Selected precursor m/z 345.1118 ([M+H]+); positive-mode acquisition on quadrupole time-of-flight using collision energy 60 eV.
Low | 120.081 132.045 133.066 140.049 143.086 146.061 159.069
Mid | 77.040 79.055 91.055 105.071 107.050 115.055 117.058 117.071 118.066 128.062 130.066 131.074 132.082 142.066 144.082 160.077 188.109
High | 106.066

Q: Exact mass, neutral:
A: 344.1040
Q: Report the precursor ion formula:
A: C17H18ClN4O2+
Q: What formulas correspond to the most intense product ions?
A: 160.077 C10H10NO+; 132.082 C9H10N+; 130.066 C9H8N+; 118.066 C8H8N+; 117.058 C8H7N+; 106.066 C7H8N+; 79.055 C6H7+; 77.040 C6H5+
Q: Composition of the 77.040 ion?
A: C6H5+
Q: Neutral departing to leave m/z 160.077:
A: C7H8ClN3O
Q: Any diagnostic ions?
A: 91.055 = benzyl/tropylium, 77.040 = phenyl
Q: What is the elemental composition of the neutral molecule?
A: C17H17ClN4O2
Q: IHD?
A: 11
Q: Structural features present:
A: amide; benzene ring; pyrimidine; aryl chloride
Q: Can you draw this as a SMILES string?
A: O=C(NCc1cccc(NC(=O)C2CCC2)c1)c1ncncc1Cl
Q: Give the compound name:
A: 5-chloro-N-[(3-cyclobutaneamidophenyl)methyl]pyrimidine-4-carboxamide
